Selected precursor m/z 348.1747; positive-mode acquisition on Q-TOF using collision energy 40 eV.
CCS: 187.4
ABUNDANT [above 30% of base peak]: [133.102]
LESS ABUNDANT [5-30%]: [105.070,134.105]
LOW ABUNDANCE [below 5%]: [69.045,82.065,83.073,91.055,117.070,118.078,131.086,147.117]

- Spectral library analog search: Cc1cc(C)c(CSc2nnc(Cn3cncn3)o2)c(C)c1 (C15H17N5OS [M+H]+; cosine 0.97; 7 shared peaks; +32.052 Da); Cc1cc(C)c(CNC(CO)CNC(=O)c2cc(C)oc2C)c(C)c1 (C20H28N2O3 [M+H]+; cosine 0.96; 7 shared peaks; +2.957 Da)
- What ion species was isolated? [M+H]+
- Elemental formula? C18H25N3O2S
- What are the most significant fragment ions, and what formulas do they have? 133.102 C10H13+
- Proposed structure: Cc1cc(C)c(C)c(S(=O)(=O)N2CCC(n3ccnc3)CC2)c1C
